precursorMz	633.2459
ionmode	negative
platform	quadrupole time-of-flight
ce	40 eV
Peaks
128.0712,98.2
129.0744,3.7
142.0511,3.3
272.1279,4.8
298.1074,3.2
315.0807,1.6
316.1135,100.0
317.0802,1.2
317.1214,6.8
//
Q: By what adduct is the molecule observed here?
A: [2M-H]-
Q: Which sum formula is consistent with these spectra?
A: C17H19NO5
Q: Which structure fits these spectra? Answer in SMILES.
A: COc1ccc2c(CC(=O)N3CCCCC3C(=O)O)coc2c1
